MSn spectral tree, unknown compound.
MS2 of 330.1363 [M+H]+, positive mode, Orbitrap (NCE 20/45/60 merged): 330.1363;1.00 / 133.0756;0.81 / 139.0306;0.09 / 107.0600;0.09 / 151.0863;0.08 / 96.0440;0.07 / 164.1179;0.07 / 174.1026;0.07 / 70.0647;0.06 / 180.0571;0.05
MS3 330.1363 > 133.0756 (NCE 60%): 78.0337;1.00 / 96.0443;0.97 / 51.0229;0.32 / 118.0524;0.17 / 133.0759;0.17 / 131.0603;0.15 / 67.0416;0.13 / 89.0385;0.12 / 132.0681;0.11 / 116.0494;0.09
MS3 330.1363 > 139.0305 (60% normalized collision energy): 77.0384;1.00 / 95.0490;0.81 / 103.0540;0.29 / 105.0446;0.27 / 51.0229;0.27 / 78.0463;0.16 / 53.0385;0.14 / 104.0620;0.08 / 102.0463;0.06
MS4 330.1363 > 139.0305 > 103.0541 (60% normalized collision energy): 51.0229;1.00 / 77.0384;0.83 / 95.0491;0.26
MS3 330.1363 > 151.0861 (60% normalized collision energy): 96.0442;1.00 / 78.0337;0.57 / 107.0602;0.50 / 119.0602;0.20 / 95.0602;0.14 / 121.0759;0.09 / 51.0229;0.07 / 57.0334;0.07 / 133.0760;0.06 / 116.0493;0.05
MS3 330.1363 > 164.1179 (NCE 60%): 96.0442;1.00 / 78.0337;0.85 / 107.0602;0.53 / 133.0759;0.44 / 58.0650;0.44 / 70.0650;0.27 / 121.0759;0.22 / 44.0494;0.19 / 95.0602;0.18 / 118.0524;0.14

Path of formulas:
C18H21ClN3O+ -(C10H12ClNO)-> C8H9N2+
C18H21ClN3O+ -(C10H13N3O)-> C8H8Cl+ -(ClH)-> C8H7+
C18H21ClN3O+ -(C9H7ClO)-> C9H14N3+
Q: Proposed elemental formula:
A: C18H20ClN3O
Q: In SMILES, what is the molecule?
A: CN(C(=O)CCc1cccc(Cl)c1)C1CN(c2ccccn2)C1
